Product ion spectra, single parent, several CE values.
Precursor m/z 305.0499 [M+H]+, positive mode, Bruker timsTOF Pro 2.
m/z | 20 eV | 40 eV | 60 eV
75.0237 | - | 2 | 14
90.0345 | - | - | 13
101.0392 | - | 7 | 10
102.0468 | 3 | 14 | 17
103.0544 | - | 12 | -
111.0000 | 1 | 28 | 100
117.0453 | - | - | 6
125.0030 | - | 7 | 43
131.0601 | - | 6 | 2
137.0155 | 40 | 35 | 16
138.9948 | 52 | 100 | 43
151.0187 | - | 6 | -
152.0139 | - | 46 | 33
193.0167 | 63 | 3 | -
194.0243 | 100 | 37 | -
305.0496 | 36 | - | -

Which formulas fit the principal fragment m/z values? 193.0167 C9H6ClN2O+; 111.0000 C6H4Cl+
Predicted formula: C15H10ClFN2O2
Any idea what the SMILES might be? Fc1ccccc1OCc1nnc(-c2cccc(Cl)c2)o1
